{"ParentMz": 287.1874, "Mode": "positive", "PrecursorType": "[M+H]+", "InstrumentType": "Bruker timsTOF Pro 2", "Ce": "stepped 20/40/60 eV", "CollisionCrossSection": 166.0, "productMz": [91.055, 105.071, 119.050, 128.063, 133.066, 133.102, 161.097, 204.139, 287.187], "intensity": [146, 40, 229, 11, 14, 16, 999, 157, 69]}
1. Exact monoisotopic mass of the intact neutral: 286.1794
2. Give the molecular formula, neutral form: C16H22N4O
3. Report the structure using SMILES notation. CN(Cc1cccc2c1OC(C)(C)C2)Cc1nncn1C
